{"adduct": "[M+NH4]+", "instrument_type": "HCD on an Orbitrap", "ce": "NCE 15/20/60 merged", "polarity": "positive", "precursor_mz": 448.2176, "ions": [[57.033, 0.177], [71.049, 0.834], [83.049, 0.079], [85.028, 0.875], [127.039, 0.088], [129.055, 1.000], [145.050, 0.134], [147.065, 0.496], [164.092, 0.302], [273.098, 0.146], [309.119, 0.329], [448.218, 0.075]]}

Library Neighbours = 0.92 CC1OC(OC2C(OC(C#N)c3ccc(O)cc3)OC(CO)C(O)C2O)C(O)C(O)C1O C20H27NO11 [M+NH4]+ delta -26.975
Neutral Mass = 430.1839
Formula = C20H30O10
Precursor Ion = C20H34NO10+
Class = Carbohydrates and carbohydrate conjugates
Np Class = Shikimates and Phenylpropanoids > Phenylethanoids (C6-C2)
Groups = alcohol, glycoside, benzene ring
Smiles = CC1OC(OCC2OC(OCCc3ccccc3)C(O)C(O)C2O)C(O)C(O)C1O
Name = 2-Phenylethyl D-rutinoside
Reported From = Atractylodes lancea, Atractylodes japonica
